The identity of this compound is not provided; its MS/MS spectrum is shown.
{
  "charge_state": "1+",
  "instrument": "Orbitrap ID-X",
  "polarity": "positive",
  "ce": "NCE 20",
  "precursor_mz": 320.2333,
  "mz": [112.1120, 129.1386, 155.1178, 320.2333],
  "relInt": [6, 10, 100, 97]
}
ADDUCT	[M+H]+
FORMULA	C18H29N3O2
GROUPS	tertiary amine, urea, benzene ring, piperidine
SMILES	C(C)CCOc1ccc(NC(=O)NCC2CCN(C)CC2)cc1
